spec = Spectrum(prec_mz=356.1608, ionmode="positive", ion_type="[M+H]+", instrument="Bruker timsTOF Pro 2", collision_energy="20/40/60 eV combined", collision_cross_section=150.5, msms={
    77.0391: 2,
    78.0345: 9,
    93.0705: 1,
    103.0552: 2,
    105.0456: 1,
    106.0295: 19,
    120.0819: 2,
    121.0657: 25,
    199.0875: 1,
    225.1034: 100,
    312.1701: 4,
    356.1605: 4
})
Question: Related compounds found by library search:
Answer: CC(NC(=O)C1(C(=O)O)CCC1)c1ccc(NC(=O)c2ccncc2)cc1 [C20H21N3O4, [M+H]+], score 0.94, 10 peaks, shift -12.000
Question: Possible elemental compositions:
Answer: C19H21N3O4 (+0.9 ppm), C14H22ClN7O2 (+3.3 ppm), C20H22FN3S (+4.7 ppm), C17H20F3N3O2 (+7.8 ppm), C15H17N9O2 (+8.5 ppm); 61 CHNOPSFCl formulas within 10 ppm
Question: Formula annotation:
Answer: C19H21N3O4
Question: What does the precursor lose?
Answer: CO2 (carbon dioxide) to 312.1701
Question: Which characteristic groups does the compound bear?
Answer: carboxylic acid; amide; benzene ring; pyridine
Question: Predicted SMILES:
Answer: CC(NC(=O)C(C)(C)C(=O)O)c1ccc(NC(=O)c2ccncc2)cc1
